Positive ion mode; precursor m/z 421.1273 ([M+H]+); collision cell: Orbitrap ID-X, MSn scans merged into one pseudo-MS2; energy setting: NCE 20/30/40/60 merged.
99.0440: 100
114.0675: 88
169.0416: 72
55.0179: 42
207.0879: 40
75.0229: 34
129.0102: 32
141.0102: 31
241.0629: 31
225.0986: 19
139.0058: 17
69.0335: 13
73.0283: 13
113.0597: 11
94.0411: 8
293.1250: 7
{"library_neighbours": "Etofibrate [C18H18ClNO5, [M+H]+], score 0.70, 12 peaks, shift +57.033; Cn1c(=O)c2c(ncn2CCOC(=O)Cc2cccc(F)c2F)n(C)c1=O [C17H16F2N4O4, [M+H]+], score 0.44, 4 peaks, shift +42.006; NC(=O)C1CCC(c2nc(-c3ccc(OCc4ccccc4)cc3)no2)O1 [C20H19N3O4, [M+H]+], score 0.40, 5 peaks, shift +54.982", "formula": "C19H21ClN4O5", "fragments": "207.0879 C9H11N4O2+; 169.0416 C9H10ClO+; 114.0675 C6H10O2+; 99.0440 C5H7O2+; 55.0179 C3H3O+", "name": "Etofylline clofibrate", "smiles": "c12c(=O)n(C)c(=O)n(C)c1ncn2CCOC(=O)C(C)(C)Oc1ccc(Cl)cc1"}
